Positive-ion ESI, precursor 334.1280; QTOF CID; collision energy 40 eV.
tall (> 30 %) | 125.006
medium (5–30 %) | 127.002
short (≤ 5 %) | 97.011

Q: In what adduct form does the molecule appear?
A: [M+H]+
Q: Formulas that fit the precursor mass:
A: C18H20FNO2S (+2.5 ppm), C11H24ClNO8 (+5.0 ppm), C13H21ClFN5S (+5.1 ppm), C11H21F2NO8 (-8.4 ppm), C18H17F2NO3 (+9.2 ppm); 60 CHNOPSFCl formulas within 10 ppm
Q: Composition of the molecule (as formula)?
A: C18H20FNO2S
Q: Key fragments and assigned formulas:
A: 125.006 C6H5OS+; 97.011 C5H5S+
Q: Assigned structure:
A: Cc1ccsc1C(=O)NCC1(c2cccc(F)c2)CCOCC1
